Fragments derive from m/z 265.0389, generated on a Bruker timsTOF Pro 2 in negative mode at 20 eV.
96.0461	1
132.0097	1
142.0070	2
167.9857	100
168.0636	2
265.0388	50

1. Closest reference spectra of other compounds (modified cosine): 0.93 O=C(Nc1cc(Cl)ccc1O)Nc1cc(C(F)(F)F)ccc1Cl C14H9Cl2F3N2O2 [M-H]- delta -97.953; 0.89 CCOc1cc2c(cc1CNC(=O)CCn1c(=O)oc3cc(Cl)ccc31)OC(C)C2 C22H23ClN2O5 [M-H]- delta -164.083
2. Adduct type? [M-H]-
3. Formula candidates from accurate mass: C12H11ClN2O3 (+1.3 ppm), C10H10N4O3S (-4.5 ppm), C8H9F3N4OS (+4.7 ppm), C8H4F2N8O (-5.4 ppm), C7H11FN4O4S (-8.7 ppm); 40 CHNOPSFCl formulas within 10 ppm
4. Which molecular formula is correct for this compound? C12H11ClN2O3
5. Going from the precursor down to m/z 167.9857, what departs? C5H7NO
6. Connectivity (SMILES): Cc1nc(C)c(C(=O)Nc2ccc(Cl)cc2O)o1
7. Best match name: N-(4-chloro-2-hydroxyphenyl)-2,4-dimethyl-1,3-oxazole-5-carboxamide
